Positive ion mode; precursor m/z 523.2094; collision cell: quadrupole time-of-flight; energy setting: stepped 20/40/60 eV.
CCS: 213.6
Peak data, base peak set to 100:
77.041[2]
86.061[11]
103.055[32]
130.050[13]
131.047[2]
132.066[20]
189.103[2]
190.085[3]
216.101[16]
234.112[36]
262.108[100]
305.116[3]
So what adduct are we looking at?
[2M+H]+
Give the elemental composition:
C14H15NO4
Which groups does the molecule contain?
carboxylic acid; amide; benzene ring; morpholine
Suggested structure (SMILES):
O=C(O)C1COCCN1C(=O)C1Cc2ccccc21
